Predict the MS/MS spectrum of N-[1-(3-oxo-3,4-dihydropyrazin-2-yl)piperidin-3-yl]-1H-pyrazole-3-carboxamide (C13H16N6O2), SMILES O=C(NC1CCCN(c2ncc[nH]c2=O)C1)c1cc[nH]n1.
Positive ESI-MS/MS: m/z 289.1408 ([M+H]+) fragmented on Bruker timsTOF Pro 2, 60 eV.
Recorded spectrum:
150.066  0.93
136.051  0.43
132.056  0.07
124.051  0.62
123.057  0.14
122.072  0.11
112.051  0.16
105.046  0.18
97.040  0.38
95.060  0.18
95.024  1.00
94.040  0.17
84.081  0.16
82.066  0.18
82.052  0.07
81.044  0.19
80.049  0.33
79.030  0.13
69.045  0.35
68.049  0.07
